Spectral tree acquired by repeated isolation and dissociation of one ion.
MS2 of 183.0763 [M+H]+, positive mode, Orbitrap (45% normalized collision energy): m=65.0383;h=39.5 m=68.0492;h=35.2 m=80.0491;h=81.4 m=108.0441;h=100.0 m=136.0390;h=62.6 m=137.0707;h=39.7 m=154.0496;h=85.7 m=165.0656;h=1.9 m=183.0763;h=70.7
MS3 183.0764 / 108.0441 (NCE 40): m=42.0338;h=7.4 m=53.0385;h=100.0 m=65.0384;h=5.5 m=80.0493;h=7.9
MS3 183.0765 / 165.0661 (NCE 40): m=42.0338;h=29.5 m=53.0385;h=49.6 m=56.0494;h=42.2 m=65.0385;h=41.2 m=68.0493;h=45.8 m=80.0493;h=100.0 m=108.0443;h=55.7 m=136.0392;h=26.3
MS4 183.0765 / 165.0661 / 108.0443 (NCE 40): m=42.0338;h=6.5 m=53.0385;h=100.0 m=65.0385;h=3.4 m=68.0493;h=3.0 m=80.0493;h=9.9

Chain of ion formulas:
C8H11N2O3+, minus C2H5NO2 gives C6H6NO+
C8H11N2O3+, minus H2O gives C8H9N2O2+, minus C2H3NO gives C6H6NO+
1. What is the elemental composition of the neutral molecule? C8H10N2O3
2. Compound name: 2,5,6-trimethyl-3-oxo-2,3-dihydropyridazine-4-carboxylic acid
3. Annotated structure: Cc1nn(C)c(=O)c(C(=O)O)c1C
